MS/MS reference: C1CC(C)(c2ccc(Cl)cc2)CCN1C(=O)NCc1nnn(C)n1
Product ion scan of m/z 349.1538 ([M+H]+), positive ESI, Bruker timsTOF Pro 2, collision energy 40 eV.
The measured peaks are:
151.032;100
194.074;35
165.047;19
236.085;18
125.016;16
193.079;15
210.105;12
179.027;11
